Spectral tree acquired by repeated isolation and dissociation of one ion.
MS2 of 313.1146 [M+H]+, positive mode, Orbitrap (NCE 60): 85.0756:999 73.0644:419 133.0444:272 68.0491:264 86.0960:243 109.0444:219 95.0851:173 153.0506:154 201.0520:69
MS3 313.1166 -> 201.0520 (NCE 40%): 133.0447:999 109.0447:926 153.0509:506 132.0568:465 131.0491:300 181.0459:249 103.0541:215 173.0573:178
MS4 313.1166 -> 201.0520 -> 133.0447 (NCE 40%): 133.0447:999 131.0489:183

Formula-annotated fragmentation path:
C15H16F3N2O2+ -(C5H8N2O)-> C10H8F3O+
1. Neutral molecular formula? C15H15F3N2O2
2. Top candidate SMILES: c12ccccc1CC(C(=O)NCCCC#N)C(C(F)(F)F)O2
